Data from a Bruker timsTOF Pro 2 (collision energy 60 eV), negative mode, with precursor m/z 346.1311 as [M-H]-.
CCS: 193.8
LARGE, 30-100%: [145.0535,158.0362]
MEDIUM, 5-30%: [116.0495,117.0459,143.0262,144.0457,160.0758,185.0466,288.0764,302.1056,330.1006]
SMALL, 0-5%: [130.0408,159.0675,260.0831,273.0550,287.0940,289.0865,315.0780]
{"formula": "C19H17N5O2", "smiles": "CC1(C)C(=O)Nc2ccc(C(=O)Nc3ccc(-n4cncn4)cc3)cc21"}
